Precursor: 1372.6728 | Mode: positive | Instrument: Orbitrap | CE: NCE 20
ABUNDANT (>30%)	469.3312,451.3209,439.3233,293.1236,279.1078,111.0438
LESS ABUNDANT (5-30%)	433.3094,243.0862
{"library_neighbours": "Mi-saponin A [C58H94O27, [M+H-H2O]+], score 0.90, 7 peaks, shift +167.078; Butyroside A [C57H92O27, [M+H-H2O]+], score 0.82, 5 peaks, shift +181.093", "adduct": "[M+NH4]+", "formula": "C63H102O31", "precursor_ion": "C63H106NO31+", "class": "Terpene glycosides", "smiles": "CC1OC(OC2C(O)COC(OC3C(C)OC(OC4C(OC(=O)C56CCC(C)(C)CC5C5=CCC7C8(C)CC(O)C(OC9OC(CO)C(O)C(O)C9O)C(C)(CO)C8C(O)CC7(C)C5(C)CC6)OCC(O)C4O)C(O)C3OC3OCC(O)(CO)C3O)C2O)C(O)C(O)C1O", "name": "Mi-saponin B", "reported_from": "Madhuca longifolia"}
